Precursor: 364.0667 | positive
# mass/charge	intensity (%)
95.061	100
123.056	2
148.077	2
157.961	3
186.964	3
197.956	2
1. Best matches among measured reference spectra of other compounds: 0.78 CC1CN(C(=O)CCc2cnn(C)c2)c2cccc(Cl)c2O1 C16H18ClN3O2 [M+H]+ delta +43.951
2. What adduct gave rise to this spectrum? [M+H]+
3. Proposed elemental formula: C16H18BrN3O2
4. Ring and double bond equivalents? 9
5. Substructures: amide; benzene ring; pyrazole; aryl bromide
6. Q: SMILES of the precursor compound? Cn1ccc(CC(=O)N2CC(C)(C)Oc3cc(Br)ccc32)n1
7. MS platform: Bruker timsTOF Pro 2
8. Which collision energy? 60 eV
9. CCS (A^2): 180.2
